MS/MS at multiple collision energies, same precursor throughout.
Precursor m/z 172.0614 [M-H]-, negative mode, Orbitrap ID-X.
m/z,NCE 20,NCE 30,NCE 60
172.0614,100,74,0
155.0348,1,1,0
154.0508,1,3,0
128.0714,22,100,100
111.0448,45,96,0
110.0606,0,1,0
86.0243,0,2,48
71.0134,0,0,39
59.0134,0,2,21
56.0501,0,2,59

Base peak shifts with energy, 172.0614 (C7H10NO4-) first, then 128.0714 (C6H10NO2-) at the top of the ramp.
{"formula": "C7H11NO4", "class": "Amino acids, peptides, and analogues", "name": "trans-ACPD", "smiles": "NC1(C(=O)O)CCC(C(=O)O)C1"}
